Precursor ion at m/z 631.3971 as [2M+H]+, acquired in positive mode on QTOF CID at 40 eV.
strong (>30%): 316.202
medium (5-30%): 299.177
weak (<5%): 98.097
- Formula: C18H25N3O2
- Structure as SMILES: c1cc(N2CCCC2=O)ccc1CC(=O)N1CCC(N)CC1C
